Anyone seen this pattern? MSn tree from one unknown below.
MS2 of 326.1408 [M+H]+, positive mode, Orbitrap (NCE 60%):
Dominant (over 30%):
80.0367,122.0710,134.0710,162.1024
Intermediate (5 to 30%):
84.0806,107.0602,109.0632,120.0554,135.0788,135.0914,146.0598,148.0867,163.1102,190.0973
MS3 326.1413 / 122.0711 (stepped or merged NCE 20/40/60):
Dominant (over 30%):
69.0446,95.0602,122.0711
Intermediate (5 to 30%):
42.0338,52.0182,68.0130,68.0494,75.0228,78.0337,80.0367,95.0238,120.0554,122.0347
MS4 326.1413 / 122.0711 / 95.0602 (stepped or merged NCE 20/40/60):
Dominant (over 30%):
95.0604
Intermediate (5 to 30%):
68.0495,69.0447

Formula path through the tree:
C17H17FN5O+, minus C11H9FN2O gives C6H8N3+, minus CHN gives C5H7N2+
Formula:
C17H16FN5O
Elucidated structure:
c1(-c2nc(-c3ccccc3F)no2)cncnc1N1CCCCC1
